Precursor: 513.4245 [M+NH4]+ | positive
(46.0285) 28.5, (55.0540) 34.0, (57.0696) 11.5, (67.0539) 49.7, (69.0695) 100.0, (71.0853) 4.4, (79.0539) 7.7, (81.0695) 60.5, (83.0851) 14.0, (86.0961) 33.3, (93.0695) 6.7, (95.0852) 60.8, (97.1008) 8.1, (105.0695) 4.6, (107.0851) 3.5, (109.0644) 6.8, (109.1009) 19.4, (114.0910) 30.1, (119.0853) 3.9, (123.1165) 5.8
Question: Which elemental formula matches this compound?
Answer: C29H53NO5
Question: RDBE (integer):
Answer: 4
Question: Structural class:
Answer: Organic acids and derivatives > Carboxylic acids and derivatives > Amino acids, peptides, and analogues
Question: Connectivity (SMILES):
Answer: CCCCCCCCCCCC(CC1OC(=O)C1CCCCCC)OC(=O)C(CC(C)C)NC=O
Question: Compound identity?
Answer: orlistat
Question: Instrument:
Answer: Orbitrap ID-X
Question: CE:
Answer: NCE 60
